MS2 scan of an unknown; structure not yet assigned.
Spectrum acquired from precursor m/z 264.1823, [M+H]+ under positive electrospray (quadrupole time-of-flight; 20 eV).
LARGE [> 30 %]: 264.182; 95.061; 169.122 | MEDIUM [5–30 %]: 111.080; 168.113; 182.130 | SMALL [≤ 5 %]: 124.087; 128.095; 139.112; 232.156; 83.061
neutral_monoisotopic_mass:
263.1746
Write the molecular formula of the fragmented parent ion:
C13H22N5O+
Fragment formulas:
182.130 C9H16N3O+, 169.122 C8H15N3O+, 168.113 C8H14N3O+, 124.087 C6H10N3+, 95.061 C5H7N2+
Assign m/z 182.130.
C9H16N3O+
Precursor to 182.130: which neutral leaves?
C4H6N2
Assigned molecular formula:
C13H21N5O
Compute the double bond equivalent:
6
What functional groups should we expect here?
methoxy; aniline nitrogen; pyrazole
Annotated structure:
COCCn1nc(C)c(NCc2ccnn2C)c1C
Which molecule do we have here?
1-(2-methoxyethyl)-3,5-dimethyl-N-[(1-methyl-1H-pyrazol-5-yl)methyl]-1H-pyrazol-4-amine
